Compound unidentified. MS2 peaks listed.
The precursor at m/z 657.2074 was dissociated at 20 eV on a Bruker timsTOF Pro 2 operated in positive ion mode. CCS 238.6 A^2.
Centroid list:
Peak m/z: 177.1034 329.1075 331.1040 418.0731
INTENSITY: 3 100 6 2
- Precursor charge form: [2M+H]+
- Monoisotopic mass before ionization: 328.0994
- Assign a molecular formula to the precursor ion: C32H33N8O4S2+
- MS2 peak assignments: 177.1034 C10H13N2O+
- Composition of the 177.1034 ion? C10H13N2O+
- Determine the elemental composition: C16H16N4O2S
- Unsaturation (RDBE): 11
- Functional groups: amide; aniline nitrogen; benzene ring; thiophene
- Connectivity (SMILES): CNC(=O)Cc1ccc(NCc2nc(-c3cccs3)no2)cc1
